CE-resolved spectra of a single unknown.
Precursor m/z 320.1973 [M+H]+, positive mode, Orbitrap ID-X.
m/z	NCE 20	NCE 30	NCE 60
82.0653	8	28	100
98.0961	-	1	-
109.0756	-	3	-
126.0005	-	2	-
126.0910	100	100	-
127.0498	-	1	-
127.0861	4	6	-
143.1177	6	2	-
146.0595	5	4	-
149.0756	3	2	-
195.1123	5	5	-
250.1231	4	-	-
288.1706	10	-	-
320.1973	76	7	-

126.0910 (C7H12NO+) rules the low-energy spectrum, and 82.0653 (C5H8N+) rules the high-energy one.
Suggest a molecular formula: C17H25N3O3
Top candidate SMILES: COC(C)C(=O)Nc1cccc(NC(=O)CCC2CCNC2)c1
